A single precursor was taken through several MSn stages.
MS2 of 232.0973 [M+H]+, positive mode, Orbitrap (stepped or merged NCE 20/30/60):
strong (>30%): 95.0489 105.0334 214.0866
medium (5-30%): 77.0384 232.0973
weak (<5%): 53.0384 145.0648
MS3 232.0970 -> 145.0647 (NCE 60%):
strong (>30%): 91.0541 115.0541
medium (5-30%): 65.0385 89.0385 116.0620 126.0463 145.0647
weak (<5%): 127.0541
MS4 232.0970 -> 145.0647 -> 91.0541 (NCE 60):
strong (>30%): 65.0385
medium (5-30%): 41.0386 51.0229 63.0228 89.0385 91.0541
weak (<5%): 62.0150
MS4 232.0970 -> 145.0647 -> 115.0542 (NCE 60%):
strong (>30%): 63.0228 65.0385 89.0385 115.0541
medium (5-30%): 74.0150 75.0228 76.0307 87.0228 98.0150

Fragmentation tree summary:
C13H14NO3+ -(C3H5NO2)-> C10H9O+ -(C3H2O)-> C7H7+
C13H14NO3+ -(C3H5NO2)-> C10H9O+ -(CH2O)-> C9H7+
1. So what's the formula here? C13H13NO3
2. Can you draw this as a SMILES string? O=C(c1ccccc1)N1CC2CC1(C(=O)O)C2
3. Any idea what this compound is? 2-benzoyl-2-azabicyclo[2.1.1]hexane-1-carboxylic acid
